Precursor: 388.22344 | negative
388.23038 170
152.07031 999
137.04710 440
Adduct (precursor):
[M-H]-
Neutral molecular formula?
C21H31N3O4
Precursor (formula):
C21H30N3O4-
Structural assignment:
COc1cccc(NC(=O)NC2CC3CCC(C2)N3C2CCOCC2)c1OC
Which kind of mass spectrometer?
Orbitrap ID-X
Collision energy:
NCE 20%
